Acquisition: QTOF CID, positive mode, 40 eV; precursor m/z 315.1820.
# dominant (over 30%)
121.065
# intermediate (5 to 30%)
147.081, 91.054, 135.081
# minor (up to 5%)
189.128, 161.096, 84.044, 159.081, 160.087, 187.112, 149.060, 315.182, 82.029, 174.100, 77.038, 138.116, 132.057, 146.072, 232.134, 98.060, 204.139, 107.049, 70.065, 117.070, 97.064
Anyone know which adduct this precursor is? [M+H]+. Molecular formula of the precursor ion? C17H23N4O2+. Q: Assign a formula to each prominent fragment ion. 189.128 C13H17O+, 161.096 C11H13O+, 159.081 C11H11O+, 147.081 C10H11O+, 135.081 C9H11O+, 121.065 C8H9O+, 91.054 C7H7+, 84.044 C4H6NO+. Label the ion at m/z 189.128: C13H17O+. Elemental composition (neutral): C17H22N4O2. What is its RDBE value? 9. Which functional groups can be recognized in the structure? amide; methoxy; benzene ring; piperidine. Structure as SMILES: COc1ccc(CC2CCCN(C(=O)c3cnnn3C)C2)cc1.
